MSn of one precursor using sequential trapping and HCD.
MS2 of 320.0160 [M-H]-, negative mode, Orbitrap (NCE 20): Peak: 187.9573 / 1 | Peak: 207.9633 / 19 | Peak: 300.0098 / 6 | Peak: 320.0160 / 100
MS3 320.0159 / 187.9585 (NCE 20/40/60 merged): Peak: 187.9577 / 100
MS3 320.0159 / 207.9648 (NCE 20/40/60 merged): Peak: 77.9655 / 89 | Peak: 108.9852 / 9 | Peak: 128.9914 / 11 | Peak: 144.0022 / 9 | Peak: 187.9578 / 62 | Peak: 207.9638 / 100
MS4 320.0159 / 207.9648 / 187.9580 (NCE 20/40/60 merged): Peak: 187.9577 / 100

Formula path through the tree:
C12H12ClFNO4S-, minus C6H8O2 gives C6H4ClFNO2S-, minus FH gives C6H3ClNO2S-
Which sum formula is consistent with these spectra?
C12H13ClFNO4S
Annotated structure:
O=C(O)C1CCC(NS(=O)(=O)c2ccc(Cl)cc2F)C1
